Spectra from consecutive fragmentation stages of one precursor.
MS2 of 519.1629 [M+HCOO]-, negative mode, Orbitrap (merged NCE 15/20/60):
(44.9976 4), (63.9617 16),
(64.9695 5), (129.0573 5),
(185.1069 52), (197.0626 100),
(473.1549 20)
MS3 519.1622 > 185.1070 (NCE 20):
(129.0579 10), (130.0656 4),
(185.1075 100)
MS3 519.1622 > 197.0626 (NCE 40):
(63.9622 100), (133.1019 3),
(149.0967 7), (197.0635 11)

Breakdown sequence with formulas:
C25H31N2O6S2- -(C13H18O6S2)-> C12H13N2-
Question: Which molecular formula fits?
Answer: C24H30N2O4S2
Question: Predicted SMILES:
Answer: c1cc(C(C)(C)C)ccc1S(=O)(=O)C1CS(=O)(=O)CC1NCCc1c[nH]c2ccccc12
